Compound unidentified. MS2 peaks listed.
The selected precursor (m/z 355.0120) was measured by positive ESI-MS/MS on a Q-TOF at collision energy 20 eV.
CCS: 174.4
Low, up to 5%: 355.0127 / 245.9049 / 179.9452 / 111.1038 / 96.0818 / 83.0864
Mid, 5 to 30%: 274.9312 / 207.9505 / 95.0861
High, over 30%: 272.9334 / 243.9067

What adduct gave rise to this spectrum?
[M+H]+
What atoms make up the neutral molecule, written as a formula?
C14H15BrN2O2S
Structure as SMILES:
CC1=C(C)CN(S(=O)(=O)c2ccc(C#N)c(Br)c2)CC1
